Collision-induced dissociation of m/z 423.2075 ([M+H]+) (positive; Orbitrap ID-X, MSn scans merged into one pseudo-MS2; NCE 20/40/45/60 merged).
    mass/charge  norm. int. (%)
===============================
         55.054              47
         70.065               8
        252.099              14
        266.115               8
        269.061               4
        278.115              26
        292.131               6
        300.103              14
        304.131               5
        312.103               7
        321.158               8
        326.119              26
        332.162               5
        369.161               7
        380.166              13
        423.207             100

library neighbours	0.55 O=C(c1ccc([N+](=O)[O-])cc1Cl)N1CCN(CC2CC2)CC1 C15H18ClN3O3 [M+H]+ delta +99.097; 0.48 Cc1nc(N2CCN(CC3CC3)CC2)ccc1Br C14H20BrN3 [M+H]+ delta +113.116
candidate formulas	C21H26N8S (+0.3 ppm), C27H31ClO2 (-2.4 ppm), C14H30ClF3N6O3 (-4.2 ppm); 58 CHNOPSFCl formulas within 5 ppm
formula	C21H26N8S
precursor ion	C21H27N8S+
fragments	326.119 C15H16N7S+, 252.099 C12H10N7+, 55.054 C4H7+
rdbe	13
smiles	CSc1ccccc1Nc1nc(N2CCNCC2)nc2c(NCC3CC3)ncnc12
name	KHK-IN-1
